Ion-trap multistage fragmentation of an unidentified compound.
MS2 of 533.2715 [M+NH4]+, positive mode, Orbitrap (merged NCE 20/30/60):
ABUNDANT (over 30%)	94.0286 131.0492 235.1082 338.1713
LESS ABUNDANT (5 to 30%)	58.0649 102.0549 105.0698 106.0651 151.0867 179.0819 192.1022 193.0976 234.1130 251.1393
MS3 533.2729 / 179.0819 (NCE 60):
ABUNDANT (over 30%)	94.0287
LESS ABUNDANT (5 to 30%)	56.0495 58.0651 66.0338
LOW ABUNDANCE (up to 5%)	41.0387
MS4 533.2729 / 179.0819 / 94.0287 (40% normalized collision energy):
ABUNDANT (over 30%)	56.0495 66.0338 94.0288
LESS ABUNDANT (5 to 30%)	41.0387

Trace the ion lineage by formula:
C25H37N6O7+, minus C16H26N4O5 gives C9H11N2O2+, minus C4H7NO gives C5H4NO+
{"formula": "C25H33N5O7", "smiles": "OC(=O)C(CC)NC(=O)CC(NC(=O)C(CO)NC(=O)C(CC)NC(=O)c1ccc[nH]1)c1ccccc1", "name": "Asterinin D", "reported_from": "Aster tataricus"}
